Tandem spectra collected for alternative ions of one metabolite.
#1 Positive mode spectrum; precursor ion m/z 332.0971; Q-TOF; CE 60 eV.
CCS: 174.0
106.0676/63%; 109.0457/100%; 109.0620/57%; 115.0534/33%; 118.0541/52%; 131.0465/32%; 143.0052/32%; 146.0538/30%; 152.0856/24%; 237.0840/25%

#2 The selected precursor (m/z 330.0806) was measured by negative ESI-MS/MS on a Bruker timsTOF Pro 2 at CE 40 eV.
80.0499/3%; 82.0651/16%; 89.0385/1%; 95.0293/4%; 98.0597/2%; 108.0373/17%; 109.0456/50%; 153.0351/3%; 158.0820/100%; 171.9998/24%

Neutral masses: 331.0898 from 332.0971 as [M+H]+; 331.0879 from 330.0806 as [M-H]-.
Write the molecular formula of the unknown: C14H18FNO5S. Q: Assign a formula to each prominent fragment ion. from the [M-H]- precursor, 171.9998 C7H5FO2S-, 158.0820 C7H12NO3-, 109.0456 C7H6F-, 108.0373 C7H5F-, 82.0651 C5H8N-. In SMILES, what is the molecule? COCC1(C(=O)O)CCCN1S(=O)(=O)Cc1cccc(F)c1. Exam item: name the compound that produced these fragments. 1-[(3-fluorophenyl)methanesulfonyl]-2-(methoxymethyl)pyrrolidine-2-carboxylic acid.
